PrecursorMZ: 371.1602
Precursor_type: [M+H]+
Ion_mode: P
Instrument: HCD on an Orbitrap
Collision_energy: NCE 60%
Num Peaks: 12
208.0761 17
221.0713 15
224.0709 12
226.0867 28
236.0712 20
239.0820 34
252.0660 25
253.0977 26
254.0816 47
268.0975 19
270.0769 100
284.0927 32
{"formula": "C20H22N2O5", "groups": "ester; methoxy; benzene ring; pyridine", "name": "Dehydronitrosonisoldipine", "smiles": "COC(=O)c1c(C)nc(C)c(C(=O)OCC(C)C)c1-c1ccccc1N=O"}
